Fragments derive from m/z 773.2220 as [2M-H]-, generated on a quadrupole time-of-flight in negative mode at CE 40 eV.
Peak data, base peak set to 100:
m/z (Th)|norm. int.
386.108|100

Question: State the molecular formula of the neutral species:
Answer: C20H21NO5S
Question: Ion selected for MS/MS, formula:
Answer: C40H41N2O10S2-
Question: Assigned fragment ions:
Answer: 386.108 C20H20NO5S-
